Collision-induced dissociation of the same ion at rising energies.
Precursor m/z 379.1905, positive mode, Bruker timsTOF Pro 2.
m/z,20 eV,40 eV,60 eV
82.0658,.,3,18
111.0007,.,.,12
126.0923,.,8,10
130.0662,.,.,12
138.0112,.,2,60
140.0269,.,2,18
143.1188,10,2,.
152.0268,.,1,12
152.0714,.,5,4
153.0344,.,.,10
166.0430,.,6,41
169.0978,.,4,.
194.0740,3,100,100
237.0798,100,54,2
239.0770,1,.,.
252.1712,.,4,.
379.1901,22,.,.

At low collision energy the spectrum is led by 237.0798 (C12H14ClN2O+); at high energy, 194.0740 (C11H13ClN+) takes over.
ADDUCT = [M+H]+
FRAGMENTS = 237.0798 C12H14ClN2O+, 194.0740 C11H13ClN+, 166.0430 C9H9ClN+, 152.0268 C8H7ClN+, 143.1188 C7H15N2O+, 140.0269 C7H7ClN+, 138.0112 C7H5ClN+, 130.0662 C9H8N+
FORMULA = C19H27ClN4O2
SMILES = Clc1ccccc1N1CCCC(NC(=O)N2CCC(CC(N)=O)CC2)C1
